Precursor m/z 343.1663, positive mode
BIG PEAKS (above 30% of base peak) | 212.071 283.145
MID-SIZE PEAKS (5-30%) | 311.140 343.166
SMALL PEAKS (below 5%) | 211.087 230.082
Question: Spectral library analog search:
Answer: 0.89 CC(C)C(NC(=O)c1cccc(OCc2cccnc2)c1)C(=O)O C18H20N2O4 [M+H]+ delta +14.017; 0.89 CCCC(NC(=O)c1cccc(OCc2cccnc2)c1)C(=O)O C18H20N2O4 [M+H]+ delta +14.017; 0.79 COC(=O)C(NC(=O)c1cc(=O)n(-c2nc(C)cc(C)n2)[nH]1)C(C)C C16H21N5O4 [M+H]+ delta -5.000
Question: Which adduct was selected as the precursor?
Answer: [M+H]+
Question: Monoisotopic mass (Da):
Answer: 342.1580
Question: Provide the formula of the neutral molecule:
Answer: C19H22N2O4
Question: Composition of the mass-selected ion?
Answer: C19H23N2O4+
Question: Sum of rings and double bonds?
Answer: 10
Question: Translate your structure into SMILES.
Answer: CCC(C)(NC(=O)c1cccc(OCc2cccnc2)c1)C(=O)OC
Question: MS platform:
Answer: Bruker timsTOF Pro 2
Question: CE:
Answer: 20 eV
Question: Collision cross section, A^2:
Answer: 176.2
